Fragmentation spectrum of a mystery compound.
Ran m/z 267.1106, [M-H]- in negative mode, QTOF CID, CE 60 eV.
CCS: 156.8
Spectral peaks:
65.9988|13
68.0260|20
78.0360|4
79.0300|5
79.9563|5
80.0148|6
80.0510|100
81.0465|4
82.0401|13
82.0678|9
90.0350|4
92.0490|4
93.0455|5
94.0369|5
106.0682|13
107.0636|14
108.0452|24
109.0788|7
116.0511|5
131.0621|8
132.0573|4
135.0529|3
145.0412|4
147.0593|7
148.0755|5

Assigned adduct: [M-H]-. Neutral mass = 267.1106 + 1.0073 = 268.1179 Da.
19 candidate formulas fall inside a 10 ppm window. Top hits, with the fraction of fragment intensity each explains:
C11H16N4O4 +2.7 ppm, 92%
C9H18F2N4OS +3.5 ppm, 79%
C9H13FN8O -6.6 ppm, 84%
C12H17FN4S +7.8 ppm, 79%
C11H17ClN6 -9.1 ppm, 84%
Fragment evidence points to C11H16N4O4; deviation +2.7 ppm, 6 rings plus double bonds.
Going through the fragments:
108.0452 C6H6NO-, loss of C5H9N3O3
106.0682 C7H8N-, loss of C4H7N3O4
90.0350 C6H4N-, loss of C5H11N3O4
82.0678 C5H8N-, loss of C6H7N3O4
80.0510 C5H6N-, loss of C6H9N3O4
80.0148 C4H2NO-, loss of C7H13N3O3
68.0260 C2H2N3-, loss of C9H13NO4
Each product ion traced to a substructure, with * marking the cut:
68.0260 *c1cnnn1*
The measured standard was 2-(methoxymethyl)-1-(1-methyl-1H-1,2,3-triazole-5-carbonyl)pyrrolidine-2-carboxylic acid (C11H16N4O4), SMILES COCC1(C(=O)O)CCCN1C(=O)c1cnnn1C.
